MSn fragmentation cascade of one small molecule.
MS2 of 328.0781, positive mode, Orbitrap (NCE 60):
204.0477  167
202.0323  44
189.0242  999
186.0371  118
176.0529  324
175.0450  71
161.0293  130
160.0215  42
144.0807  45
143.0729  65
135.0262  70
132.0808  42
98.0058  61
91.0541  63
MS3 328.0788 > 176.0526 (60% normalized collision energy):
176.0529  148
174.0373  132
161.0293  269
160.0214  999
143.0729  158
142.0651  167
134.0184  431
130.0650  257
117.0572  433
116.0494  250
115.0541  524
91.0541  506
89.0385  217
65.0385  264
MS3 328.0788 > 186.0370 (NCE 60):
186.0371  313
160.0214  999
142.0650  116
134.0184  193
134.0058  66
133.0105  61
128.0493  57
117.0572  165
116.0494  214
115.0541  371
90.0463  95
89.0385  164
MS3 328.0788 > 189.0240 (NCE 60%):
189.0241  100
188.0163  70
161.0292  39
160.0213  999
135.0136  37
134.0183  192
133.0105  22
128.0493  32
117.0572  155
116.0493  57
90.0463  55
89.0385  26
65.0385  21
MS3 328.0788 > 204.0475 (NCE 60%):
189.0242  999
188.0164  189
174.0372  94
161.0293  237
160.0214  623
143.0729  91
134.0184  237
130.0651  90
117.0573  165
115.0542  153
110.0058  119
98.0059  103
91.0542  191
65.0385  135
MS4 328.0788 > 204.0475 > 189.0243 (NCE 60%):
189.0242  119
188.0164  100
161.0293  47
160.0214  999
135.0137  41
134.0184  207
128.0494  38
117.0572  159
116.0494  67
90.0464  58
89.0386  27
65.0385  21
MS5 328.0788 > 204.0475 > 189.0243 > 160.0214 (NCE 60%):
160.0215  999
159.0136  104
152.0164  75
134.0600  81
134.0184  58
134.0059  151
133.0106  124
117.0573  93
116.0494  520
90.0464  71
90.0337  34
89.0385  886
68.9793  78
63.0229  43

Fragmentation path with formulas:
C13H18N3O3S2+ -(C3H8N2O3S)-> C10H10NS+
C13H18N3O3S2+ -(C2H10N2O3S)-> C11H8NS+
C13H18N3O3S2+ -(C3H11N2O2S)-> C10H7NOS+
C13H18N3O3S2+ -(C2H8N2O2S)-> C11H10NOS+ -(CH3)-> C10H7NOS+ -(CHO)-> C9H6NS+
{"adduct": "[M+H]+", "formula": "C13H17N3O3S2", "smiles": "Cc1ccc(C)n1-c1sccc1C(=O)NCCS(N)(=O)=O"}
